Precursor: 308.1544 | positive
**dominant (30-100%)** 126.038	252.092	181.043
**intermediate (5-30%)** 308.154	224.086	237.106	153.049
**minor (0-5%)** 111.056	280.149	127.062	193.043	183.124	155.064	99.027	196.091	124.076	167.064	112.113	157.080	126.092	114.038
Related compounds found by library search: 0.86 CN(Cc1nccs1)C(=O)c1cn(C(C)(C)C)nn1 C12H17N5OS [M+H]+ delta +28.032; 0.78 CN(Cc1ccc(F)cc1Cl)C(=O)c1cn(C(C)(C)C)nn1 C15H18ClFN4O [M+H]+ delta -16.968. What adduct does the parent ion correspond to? [M+H]+. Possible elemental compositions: C14H21N5OS (+1.4 ppm), C11H22FN5O2S (-2.3 ppm), C16H19F2N3O (-8.1 ppm), C14H18FN5O2 (+8.7 ppm); 22 CHNOPSFCl formulas within 10 ppm. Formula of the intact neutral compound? C14H21N5OS. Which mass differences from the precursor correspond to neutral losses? C4H8 (butene) to 252.092. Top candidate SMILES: CCc1cnc(CN(C)C(=O)c2cn(C(C)(C)C)nn2)s1. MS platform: Bruker timsTOF Pro 2. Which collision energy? 20 eV. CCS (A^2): 177.7.
